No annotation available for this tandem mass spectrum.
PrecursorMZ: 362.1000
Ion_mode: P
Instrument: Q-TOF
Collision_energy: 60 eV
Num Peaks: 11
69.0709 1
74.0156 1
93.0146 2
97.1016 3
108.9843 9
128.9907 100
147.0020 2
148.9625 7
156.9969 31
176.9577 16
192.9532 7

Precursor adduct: [M+H]+. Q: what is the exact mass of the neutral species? 361.0915. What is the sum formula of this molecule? C16H21ClFNO3S. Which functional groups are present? amide; sulfone; benzene ring; aryl fluoride; aryl chloride. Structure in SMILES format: CC1CCCCC1N(C)C(=O)CS(=O)(=O)c1ccc(F)c(Cl)c1.
